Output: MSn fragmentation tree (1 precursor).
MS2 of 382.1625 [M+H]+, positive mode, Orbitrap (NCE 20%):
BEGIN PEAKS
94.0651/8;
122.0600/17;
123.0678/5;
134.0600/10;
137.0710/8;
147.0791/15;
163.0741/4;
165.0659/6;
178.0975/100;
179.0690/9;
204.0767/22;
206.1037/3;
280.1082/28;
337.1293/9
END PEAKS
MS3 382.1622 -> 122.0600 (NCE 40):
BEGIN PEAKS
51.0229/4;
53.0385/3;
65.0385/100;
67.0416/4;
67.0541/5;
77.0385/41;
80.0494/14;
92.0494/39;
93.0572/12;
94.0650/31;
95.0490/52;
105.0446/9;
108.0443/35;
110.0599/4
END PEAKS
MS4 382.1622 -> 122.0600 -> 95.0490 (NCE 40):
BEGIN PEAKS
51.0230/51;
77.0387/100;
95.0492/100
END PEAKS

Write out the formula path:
C18H20N7O3+ -(C11H12N6O2)-> C7H8NO+ -(CHN)-> C6H7O+
State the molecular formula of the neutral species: C18H19N7O3. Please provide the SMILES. COc1ccc(NC(=O)NCc2cccc(C(N)=O)c2)cc1-n1nnnc1C.
